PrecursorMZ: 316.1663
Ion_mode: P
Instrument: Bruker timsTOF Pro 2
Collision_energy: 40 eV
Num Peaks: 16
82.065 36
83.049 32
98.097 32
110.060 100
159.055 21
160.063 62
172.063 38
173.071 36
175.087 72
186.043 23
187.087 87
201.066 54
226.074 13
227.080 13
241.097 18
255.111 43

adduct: [M+H]+
formula: C17H21N3O3
smiles: COCC1(C(=O)Nc2ccc(OC)c3ncccc23)CCNC1
